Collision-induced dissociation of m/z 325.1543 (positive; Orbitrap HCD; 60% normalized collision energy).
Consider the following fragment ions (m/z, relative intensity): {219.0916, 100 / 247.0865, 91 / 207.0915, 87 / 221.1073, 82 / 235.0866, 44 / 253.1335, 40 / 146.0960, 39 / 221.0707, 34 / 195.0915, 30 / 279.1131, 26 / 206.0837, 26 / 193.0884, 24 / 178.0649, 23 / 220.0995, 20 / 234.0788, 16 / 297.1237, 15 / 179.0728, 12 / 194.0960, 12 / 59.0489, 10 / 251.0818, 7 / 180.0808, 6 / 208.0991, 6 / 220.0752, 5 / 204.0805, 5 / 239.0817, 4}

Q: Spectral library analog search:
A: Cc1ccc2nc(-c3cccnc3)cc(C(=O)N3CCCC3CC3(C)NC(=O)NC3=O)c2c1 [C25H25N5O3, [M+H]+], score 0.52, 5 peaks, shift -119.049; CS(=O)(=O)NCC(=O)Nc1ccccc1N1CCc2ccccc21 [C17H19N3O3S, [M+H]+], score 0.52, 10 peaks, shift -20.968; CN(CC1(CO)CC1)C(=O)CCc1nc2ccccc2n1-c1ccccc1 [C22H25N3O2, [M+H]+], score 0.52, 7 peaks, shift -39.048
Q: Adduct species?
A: [M+H]+
Q: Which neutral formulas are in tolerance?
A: C16H24ClF3O (+0.8 ppm), C7H20F4N8S (+0.8 ppm), C19H20N2O3 (-1.1 ppm); 21 CHNOPSFCl formulas within 5 ppm
Q: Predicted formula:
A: C19H20N2O3
Q: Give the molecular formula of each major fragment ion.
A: 247.0865 C16H11N2O+, 219.0916 C15H11N2+, 207.0915 C14H11N2+
Q: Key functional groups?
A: ester, methoxy, benzene ring, pyridine
Q: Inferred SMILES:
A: C(=O)(OCC)c1cnc2c(ccc3ccccc32)c1NCCOC
Q: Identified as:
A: ethyl 4-[(2-methoxyethyl)amino]benzo[h]quinoline-3-carboxylate
